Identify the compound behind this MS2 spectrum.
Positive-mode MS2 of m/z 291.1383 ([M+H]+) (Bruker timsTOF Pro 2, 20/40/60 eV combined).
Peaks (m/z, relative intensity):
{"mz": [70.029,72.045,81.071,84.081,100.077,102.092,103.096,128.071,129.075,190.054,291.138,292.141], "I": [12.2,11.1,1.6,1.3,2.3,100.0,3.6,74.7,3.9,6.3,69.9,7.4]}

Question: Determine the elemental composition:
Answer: C12H22N2O4S
Question: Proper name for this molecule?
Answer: (3R)-N-[(1,1-dioxo-1lambda6-thian-2-yl)methyl]-3-methylmorpholine-4-carboxamide
Question: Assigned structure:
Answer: O1CCN(C(=O)NCC2CCCCS2(=O)=O)C(C)C1
